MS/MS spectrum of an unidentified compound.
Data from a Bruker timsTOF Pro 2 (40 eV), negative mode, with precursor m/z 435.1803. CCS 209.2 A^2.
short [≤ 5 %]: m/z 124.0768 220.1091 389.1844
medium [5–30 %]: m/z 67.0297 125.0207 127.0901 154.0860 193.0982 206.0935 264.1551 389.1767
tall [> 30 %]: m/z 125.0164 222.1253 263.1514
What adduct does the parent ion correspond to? [M+HCOO]-. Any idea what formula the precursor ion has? C21H28ClN4O4-. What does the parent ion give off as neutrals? CH2O2 (formic acid from the adduct) to 389.1767. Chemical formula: C20H27ClN4O2. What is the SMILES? CCN(CC(=O)NC1CC(Cn2cccn2)CC1O)Cc1ccc(Cl)cc1.
